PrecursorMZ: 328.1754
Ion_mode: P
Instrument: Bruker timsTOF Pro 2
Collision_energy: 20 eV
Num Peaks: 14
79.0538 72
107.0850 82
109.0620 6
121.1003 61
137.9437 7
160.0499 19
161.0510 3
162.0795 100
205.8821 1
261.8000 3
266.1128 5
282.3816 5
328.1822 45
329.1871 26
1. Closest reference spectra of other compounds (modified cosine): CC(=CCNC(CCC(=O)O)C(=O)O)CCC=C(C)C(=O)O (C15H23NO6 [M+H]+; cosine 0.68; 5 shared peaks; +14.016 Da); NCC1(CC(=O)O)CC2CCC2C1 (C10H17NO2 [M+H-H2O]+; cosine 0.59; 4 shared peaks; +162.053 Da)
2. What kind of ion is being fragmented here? [M+H]+
3. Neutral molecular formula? C17H21N5O2
4. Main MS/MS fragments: 121.1003 C9H13+, 107.0850 C8H11+, 79.0538 C6H7+
5. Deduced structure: O=C(CC1CCC2(CCC2)CO1)Nc1cccc(-c2nnn[nH]2)c1
